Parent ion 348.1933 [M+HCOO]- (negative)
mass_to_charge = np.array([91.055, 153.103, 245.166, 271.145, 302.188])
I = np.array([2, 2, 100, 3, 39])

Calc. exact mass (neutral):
303.1947
Empirical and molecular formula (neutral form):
C17H25N3O2
Functional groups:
amide; urea; benzene ring
Structure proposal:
CNC(=O)NCC(=O)NCC1(Cc2ccccc2)CCCC1
MS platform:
Bruker timsTOF Pro 2
CE:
stepped 20/40/60 eV
CCS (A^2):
184.1
